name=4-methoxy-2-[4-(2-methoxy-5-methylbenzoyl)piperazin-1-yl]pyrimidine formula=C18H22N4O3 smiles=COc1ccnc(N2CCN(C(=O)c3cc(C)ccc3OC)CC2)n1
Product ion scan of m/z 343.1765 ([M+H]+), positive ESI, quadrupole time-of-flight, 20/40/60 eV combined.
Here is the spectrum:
149.0606:100 91.0549:20 343.1768:9 106.0420:8 105.0341:4 134.0371:3 78.0467:2
